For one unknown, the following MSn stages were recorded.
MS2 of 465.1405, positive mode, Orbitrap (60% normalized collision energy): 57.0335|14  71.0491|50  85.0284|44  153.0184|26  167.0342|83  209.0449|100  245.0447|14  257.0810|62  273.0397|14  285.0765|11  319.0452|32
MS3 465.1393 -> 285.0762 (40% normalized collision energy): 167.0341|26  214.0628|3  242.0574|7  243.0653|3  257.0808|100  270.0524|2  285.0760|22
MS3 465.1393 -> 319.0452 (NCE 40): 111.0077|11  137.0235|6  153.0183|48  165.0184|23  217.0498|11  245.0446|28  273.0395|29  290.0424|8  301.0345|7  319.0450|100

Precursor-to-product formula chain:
C22H25O11+ -(C6H12O6)-> C16H13O5+
Question: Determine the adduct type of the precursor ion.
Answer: [M+H]+
Question: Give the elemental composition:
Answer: C22H24O11
Question: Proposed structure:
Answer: C1(O)(c2cc(=O)c3c(O)cc(OC)cc3o2)C=CC(OC2OC(CO)C(O)C(O)C2O)C=C1
